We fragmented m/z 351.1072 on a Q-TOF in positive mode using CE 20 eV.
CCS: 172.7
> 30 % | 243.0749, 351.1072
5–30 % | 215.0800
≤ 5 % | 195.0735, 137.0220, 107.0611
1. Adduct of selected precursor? [M+H]+
2. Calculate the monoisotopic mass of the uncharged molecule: 350.0991
3. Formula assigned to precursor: C16H14F3N4O2+
4. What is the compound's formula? C16H13F3N4O2
5. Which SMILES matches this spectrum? n1ccccc1N1CCC(c2nc(-c3ccco3)no2)(C(F)(F)F)C1
